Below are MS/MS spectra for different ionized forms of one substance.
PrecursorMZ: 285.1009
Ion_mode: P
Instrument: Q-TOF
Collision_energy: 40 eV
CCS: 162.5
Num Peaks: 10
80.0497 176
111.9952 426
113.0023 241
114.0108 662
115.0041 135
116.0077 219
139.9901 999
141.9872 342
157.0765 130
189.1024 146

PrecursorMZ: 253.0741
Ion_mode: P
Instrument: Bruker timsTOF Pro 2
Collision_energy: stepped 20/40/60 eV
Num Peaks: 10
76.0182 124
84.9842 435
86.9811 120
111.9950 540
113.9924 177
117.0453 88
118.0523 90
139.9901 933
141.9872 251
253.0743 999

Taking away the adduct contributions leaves 284.0936 from 285.1009 as [M+H]+, 284.0930 from 253.0741 as [M+H-CH3OH]+.
Question: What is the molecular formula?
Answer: C13H17ClN2O3
Question: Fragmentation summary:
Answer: from the [M+H]+ precursor, 189.1024 C11H13N2O+; 139.9901 C6H3ClNO+; 114.0108 C5H5ClN+; 111.9952 C5H3ClN+; 80.0497 C5H6N+
Question: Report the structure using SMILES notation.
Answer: COCC1CC(OC)CN1C(=O)c1ccncc1Cl
Question: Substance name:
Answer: 3-chloro-4-[(2S,4R)-4-methoxy-2-(methoxymethyl)pyrrolidine-1-carbonyl]pyridine
